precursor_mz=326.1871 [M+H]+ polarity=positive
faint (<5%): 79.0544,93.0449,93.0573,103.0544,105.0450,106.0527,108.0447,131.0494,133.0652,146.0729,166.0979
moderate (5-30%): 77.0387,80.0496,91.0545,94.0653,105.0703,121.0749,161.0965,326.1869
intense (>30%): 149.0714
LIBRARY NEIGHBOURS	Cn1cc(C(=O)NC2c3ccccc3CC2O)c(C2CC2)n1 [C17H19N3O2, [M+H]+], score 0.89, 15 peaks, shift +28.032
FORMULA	C19H23N3O2
DIAGNOSTIC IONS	77.0387 = phenyl
GROUPS	amide; methoxy; benzene ring; pyrazole
SMILES	c1(C2CC2)nn(C)cc1C(=O)NCC1(c2ccccc2OC)CC1
NAME	3-cyclopropyl-N-{[1-(2-methoxyphenyl)cyclopropyl]methyl}-1-methyl-1H-pyrazole-4-carboxamide
INSTRUMENT	Bruker timsTOF Pro 2
COLLISION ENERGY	stepped 20/40/60 eV
CCS	178.6
